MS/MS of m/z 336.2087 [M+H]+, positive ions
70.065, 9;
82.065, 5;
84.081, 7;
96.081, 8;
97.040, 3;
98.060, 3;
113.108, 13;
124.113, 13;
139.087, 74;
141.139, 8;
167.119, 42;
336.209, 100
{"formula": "C18H26FN3O2", "fragments": "124.113 C8H14N+; 113.108 C6H13N2+; 70.065 C4H8N+", "groups": "tertiary amine; urea; benzene ring; pyrrolidine; aryl fluoride", "smiles": "CC(CNC(=O)N1CCC(N2CCCC2)C1)Oc1ccccc1F", "instrument": "Bruker timsTOF Pro 2", "collision_energy": "20/40/60 eV combined", "ccs": "173.8"}
